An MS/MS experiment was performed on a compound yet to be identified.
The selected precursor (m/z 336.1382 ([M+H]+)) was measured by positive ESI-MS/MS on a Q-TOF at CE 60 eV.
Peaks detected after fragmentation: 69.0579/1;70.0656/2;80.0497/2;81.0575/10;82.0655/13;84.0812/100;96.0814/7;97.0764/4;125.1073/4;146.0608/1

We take [M+H]+, so the intact neutral weighs 336.1382 - 1.0073 = 335.1309 Da.
Candidates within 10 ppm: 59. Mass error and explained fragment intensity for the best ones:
C14H15F2N7O +0.9 ppm, 100%
C16H19ClFN5 -1.1 ppm, 100%
C16H21N3O3S +1.7 ppm, 100%
C11H16F3N7O2 -2.5 ppm, 100%
C13H19F2N3O5 +4.9 ppm, 100%
Tie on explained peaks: C16H21N3O3S vs C14H15F2N7O. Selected C16H21N3O3S at +1.7 ppm, RDBE 8.
Breaking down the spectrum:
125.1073 C7H13N2+, loss of C9H9NO3S
97.0764 C5H9N2+, loss of C11H13NO3S
96.0814 C6H10N+, loss of C10H12N2O3S
84.0812 C5H10N+, loss of C11H12N2O3S
82.0655 C5H8N+, loss of C11H14N2O3S
81.0575 C5H7N+, loss of C11H15N2O3S
Observed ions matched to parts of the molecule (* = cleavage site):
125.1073 *N1CCN2CCCC2C1
Our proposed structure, C1C2CCCN2CCN1S(=O)(=O)c1ccc2c(c1)C(=O)NCC2, matches the formula C16H21N3O3S.
